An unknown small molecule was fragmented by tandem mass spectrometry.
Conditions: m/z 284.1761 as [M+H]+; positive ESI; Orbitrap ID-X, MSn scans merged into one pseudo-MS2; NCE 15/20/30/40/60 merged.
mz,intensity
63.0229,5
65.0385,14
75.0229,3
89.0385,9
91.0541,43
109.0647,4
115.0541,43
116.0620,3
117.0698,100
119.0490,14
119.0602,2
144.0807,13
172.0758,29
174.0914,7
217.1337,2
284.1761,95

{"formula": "C17H21N3O", "smiles": "Cc1ccc(-c2nc(CN3CC4CNCC4C3)co2)cc1"}
